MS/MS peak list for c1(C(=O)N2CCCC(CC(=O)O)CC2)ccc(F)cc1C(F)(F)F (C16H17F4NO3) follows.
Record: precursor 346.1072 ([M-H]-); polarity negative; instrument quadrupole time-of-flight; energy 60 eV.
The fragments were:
mass_to_charge: [163.0178,143.0111,123.0049,102.9991,68.9965,92.9958]
height: [100,44,34,9,3,2]
